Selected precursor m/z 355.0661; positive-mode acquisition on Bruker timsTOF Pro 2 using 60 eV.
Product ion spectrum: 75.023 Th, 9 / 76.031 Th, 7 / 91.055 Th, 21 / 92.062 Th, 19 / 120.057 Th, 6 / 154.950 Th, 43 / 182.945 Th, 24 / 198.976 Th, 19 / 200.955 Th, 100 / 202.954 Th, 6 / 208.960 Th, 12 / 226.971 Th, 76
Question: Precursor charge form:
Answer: [M+H]+
Question: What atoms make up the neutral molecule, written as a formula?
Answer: C15H19BrN2O3
Question: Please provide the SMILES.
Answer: CC1CC(=O)NCCN1Cc1cc2c(cc1Br)OCCO2
Question: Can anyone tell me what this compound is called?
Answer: 1-[(7-bromo-2,3-dihydro-1,4-benzodioxin-6-yl)methyl]-7-methyl-1,4-diazepan-5-one
